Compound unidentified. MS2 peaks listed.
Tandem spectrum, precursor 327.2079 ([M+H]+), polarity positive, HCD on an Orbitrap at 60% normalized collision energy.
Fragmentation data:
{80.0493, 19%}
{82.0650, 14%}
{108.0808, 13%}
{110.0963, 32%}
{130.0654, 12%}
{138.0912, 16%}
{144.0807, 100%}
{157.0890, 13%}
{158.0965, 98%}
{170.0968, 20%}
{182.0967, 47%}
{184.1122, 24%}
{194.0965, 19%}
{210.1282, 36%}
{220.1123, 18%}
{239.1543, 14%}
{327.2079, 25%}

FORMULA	C20H26N2O2
SMILES	CCC1C2CC3C4N(C)c5ccccc5C45CC(C2C5O)N3C1O
NAME	(+)-Ajmaline
REPORTED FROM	Rauvolfia serpentina, Rauvolfia volkensii, Rauvolfia verticillata and 24 more
